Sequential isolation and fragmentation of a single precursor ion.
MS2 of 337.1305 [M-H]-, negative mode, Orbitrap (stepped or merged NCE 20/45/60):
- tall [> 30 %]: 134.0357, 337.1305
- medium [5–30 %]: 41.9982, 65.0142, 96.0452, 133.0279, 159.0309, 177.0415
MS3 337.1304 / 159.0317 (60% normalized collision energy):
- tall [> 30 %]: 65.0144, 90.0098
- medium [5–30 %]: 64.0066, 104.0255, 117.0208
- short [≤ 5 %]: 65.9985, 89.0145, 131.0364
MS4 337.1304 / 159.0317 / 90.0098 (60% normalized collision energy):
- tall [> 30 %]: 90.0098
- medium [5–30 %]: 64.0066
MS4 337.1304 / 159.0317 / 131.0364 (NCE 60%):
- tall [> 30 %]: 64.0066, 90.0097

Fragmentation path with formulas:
C18H17N4O3-, minus C11H14O2 gives C7H3N4O-, minus CO gives C6H3N4-
FORMULA	C18H18N4O3
SMILES	O=C(NCC1(C(O)c2ccccc2)CC1)c1c[nH]n2c(=O)ccnc12
NAME	N-({1-[hydroxy(phenyl)methyl]cyclopropyl}methyl)-7-oxo-4H,7H-pyrazolo[1,5-a]pyrimidine-3-carboxamide
